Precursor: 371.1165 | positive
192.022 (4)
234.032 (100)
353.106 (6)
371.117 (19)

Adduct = [M+H]+
Formula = C20H19ClN2O3
Neutral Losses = H2O (water) to 353.106
Smiles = COCc1ccc(NC(=O)CCc2ncc(-c3ccccc3Cl)o2)cc1
Instrument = Bruker timsTOF Pro 2
Collision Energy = 20 eV
Ccs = 197.8
